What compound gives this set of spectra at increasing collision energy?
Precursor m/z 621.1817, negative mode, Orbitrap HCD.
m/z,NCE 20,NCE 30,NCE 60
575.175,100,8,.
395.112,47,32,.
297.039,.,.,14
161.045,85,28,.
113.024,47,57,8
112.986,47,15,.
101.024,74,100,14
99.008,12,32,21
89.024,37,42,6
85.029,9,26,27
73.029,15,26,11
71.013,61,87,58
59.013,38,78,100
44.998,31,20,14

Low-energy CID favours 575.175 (C28H31O13-), whereas high-energy CID favours 59.013 (C2H3O2-).
1. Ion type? [M+HCOO]-
2. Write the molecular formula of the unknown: C28H32O13
3. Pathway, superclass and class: Shikimates and Phenylpropanoids; Lignans; Arylnaphthalene and aryltetralin lignans
4. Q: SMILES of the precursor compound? COc1cc(C2c3cc4c(cc3C(OC3OC(CO)C(O)C(O)C3O)C3COC(=O)C23)OCO4)cc(OC)c1OC
5. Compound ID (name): Podophyllotoxin 4-O-glucoside
6. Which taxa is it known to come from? Sinopodophyllum hexandrum, Linum flavum, among others
